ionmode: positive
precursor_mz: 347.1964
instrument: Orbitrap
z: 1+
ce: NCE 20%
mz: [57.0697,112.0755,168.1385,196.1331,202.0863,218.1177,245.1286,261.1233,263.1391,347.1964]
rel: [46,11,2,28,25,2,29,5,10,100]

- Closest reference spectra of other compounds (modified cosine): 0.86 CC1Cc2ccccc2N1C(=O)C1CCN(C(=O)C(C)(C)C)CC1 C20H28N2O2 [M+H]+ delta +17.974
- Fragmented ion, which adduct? [M+H]+
- Exact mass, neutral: 346.1893
- Formula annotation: C19H26N2O4
- Note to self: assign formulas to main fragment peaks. 245.1286 C14H17N2O2+, 196.1331 C11H18NO2+, 57.0697 C4H9+
- Best-matching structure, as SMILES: CC(C)(C)C(=O)N1CCC(C(=O)Nc2ccc3c(c2)OCCO3)CC1
